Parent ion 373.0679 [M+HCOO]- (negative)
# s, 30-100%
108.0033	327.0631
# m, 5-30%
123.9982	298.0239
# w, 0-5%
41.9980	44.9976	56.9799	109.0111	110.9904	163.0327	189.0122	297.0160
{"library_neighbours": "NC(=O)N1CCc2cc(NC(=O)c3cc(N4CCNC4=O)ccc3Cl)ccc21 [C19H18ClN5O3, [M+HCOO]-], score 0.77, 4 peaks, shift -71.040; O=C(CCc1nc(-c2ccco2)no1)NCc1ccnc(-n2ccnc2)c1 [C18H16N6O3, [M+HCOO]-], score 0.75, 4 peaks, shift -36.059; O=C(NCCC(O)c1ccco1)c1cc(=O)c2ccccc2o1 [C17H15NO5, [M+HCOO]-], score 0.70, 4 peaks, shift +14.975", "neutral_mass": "328.0704", "candidate_formulas": "C17H16N2OS2 (-2.2 ppm), C9H18ClFN6S2 (-3.0 ppm), C18H17O2PS (+3.1 ppm); 48 CHNOPSFCl formulas within 5 ppm", "formula": "C17H16N2OS2", "precursor_ion": "C18H17N2O3S2-", "rdbe": "11", "groups": "amide, thioether, benzene ring, thiazole", "smiles": "CCSc1cccc(C(=O)Nc2ccc3nc(C)sc3c2)c1", "instrument": "Orbitrap ID-X", "collision_energy": "merged NCE 15/20/60"}
